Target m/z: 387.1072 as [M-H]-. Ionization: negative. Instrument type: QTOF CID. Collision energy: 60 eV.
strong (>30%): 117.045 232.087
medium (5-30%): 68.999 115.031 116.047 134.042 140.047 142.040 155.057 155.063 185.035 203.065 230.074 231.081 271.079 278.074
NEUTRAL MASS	388.1147
PRECURSOR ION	C19H14F3N4O2-
FRAGMENTS	232.087 C15H10N3-; 142.040 C8H4N3-; 117.045 C7H5N2-
FORMULA	C19H15F3N4O2
SMILES	O=C1NCCN(C(=O)c2ccn3ccnc3c2)C1c1ccccc1C(F)(F)F
